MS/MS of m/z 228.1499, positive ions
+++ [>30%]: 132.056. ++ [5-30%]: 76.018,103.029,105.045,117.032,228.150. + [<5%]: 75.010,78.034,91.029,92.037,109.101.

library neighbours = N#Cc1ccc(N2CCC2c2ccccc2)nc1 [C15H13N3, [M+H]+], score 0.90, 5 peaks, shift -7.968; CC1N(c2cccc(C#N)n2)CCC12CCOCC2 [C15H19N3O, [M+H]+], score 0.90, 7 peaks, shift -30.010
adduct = [M+H-CH3OH]+
neutral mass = 259.1685
candidate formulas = C15H21N3O (+1.5 ppm), C12H22FN3O2 (-3.0 ppm), C8H18FN9 (+7.4 ppm); 6 CHNOPSFCl formulas within 10 ppm
formula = C15H21N3O
fragments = 132.056 C7H6N3+; 117.032 C6H3N3+; 105.045 C6H5N2+; 103.029 C6H3N2+; 76.018 C5H2N+
smiles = COCCC1(CNc2ccc(C#N)nc2)CCCC1
instrument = Bruker timsTOF Pro 2
collision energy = 20/40/60 eV combined
ccs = 159.4
